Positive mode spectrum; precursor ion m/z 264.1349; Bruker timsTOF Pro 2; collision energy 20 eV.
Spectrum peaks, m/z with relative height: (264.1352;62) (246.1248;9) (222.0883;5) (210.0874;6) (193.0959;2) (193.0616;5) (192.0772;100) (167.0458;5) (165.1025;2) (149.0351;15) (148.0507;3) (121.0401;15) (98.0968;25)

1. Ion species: [M+H]+
2. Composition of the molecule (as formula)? C13H17N3O3
3. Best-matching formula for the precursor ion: C13H18N3O3+
4. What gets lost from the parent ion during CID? H2O (water) to 246.1248
5. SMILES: CCC1CN(C(=O)c2ccc(C(N)=O)cn2)CCO1
